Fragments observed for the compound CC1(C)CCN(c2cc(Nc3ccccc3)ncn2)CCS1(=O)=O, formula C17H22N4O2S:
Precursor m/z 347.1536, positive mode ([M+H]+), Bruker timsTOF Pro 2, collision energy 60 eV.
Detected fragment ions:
281.1766|8 [C17H21N4+] 225.1142|10 [C13H13N4+] 213.1142|16 [C12H13N4+] 199.0985|100 [C11H11N4+] 171.0861|29 169.0768|28 143.0611|68 [C9H7N2+] 77.0396|9 [C6H5+]
